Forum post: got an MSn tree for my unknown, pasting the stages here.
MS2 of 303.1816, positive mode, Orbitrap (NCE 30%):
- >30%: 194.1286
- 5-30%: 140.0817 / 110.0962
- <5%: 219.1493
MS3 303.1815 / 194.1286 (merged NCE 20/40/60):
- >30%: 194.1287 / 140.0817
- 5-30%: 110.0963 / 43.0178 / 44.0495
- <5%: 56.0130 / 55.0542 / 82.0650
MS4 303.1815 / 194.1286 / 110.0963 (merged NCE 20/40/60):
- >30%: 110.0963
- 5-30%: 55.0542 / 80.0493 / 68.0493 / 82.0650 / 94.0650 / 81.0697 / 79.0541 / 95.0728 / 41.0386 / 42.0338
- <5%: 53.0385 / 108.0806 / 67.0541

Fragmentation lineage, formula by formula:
C16H23N4O2+, minus C6H7NO gives C10H16N3O+, minus C3H4N2O gives C7H12N+
{"adduct": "[M+H]+", "formula": "C16H22N4O2", "smiles": "Cc1cccc(OCC2CCCN(Cc3noc(C)n3)C2)n1"}
